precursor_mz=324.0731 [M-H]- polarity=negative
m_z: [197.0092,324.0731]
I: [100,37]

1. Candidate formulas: C12H15ClF3N3O2 (-0.3 ppm), C10H12ClN9O2 (+0.4 ppm), C16H12FN5S (+1.9 ppm), C14H19Cl2F2NO (-2.5 ppm); 29 CHNOPSFCl formulas within 5 ppm
2. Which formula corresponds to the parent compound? C12H15ClF3N3O2
3. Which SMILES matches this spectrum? Cc1c(Cl)c(C(F)(F)F)nn1CC(=O)NCC1CCCO1
4. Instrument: Orbitrap ID-X
5. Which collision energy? NCE 20%
